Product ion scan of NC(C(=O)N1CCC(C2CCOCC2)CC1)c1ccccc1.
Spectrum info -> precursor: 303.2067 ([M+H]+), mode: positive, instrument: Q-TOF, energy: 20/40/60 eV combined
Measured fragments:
79.055	3	C6H7+
91.055	17	C7H7+
106.066	15	C7H8N+
168.139	6	C10H18NO+
170.155	10	C10H20NO+
258.186	100	C17H24NO+
286.181	5	C18H24NO2+
303.208	11	C18H27N2O2+
CCS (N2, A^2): 176.4
